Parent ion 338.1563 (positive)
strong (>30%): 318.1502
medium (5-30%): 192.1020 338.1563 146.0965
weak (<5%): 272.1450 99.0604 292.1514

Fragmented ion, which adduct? [M+H]+. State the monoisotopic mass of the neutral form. 337.1489. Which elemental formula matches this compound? C18H21F2NO3. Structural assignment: O=C(C1CCC(F)(F)CC1)N1CCC(C(=O)O)(c2ccccc2)C1. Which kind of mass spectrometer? Orbitrap ID-X. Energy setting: NCE 20%.
